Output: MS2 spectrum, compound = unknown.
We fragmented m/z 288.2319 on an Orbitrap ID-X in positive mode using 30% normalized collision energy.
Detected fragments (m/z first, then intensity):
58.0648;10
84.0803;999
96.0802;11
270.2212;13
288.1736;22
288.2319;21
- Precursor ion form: [M+H]+
- Calculate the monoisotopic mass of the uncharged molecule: 287.2249
- Give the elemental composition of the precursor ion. C19H30NO+
- Annotate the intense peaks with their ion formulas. 84.0803 C5H10N+
- Which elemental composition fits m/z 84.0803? C5H10N+
- Proposed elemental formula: C19H29NO
- Which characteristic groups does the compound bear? alcohol, tertiary amine, benzene ring, pyrrolidine
- Proposed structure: C1CCCN1CCC(O)(c1ccccc1)C1CCCCC1
- Name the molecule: PROCYCLIDINE
